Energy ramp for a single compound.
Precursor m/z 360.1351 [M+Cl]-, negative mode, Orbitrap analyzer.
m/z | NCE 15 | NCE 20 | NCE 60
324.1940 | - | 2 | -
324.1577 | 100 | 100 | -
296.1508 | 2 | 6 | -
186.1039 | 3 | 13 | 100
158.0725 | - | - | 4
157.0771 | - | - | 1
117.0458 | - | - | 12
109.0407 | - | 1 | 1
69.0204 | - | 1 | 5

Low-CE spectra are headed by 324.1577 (C16H18N7O-); high-CE spectra are headed by 186.1039 (C11H12N3-).
For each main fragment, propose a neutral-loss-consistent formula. 324.1577 C16H18N7O-, 186.1039 C11H12N3-, 117.0458 C7H5N2-. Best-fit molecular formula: C16H19N7O. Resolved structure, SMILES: O=C(CCCn1cnnn1)N1CCCC1c1nc2ccccc2[nH]1.
